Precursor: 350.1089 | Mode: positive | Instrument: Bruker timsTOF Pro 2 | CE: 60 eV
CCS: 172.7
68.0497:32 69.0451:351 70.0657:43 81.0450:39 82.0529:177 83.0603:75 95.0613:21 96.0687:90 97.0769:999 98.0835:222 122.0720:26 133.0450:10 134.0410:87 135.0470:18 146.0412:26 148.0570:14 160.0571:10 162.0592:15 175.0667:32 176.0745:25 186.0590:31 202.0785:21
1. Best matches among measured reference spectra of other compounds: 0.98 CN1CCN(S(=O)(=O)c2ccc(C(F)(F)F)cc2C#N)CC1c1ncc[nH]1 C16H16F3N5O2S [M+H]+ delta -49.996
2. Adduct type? [M+H]+
3. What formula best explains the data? C15H16FN5O2S
4. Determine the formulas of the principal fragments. 97.0769 C5H9N2+; 83.0603 C4H7N2+; 82.0529 C4H6N2+; 70.0657 C4H8N+; 69.0451 C3H5N2+
5. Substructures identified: tertiary amine, nitrile, sulfonamide, benzene ring, piperazine, imidazole, aryl fluoride
6. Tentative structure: CN1CCN(S(=O)(=O)c2ccc(F)cc2C#N)CC1c1ncc[nH]1
7. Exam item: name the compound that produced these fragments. 5-fluoro-2-{[3-(1H-imidazol-2-yl)-4-methylpiperazin-1-yl]sulfonyl}benzonitrile
